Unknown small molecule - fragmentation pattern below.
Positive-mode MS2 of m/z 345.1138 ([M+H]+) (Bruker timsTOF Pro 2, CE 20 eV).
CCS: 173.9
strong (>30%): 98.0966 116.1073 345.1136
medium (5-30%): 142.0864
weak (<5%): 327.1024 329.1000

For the [M+H]+ case the neutral comes to 345.1138 - 1.0073 = 344.1065 Da.
Taking C16H22Cl2N2O2 from the 94 candidates at 10 ppm (+2.0 ppm error, RDBE 6).
Fragment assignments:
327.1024 C16H21Cl2N2O+, loss of water (H2O)
142.0864 C7H12NO2+, loss of C9H11Cl2N
116.1073 C6H14NO+, loss of C10H9Cl2NO
98.0966 C6H12N+, loss of C10H11Cl2NO2
The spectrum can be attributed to N-[3-(2,4-dichlorophenyl)propyl]-3-(1-hydroxyethyl)pyrrolidine-1-carboxamide, C16H22Cl2N2O2, CC(O)C1CCN(C(=O)NCCCc2ccc(Cl)cc2Cl)C1.
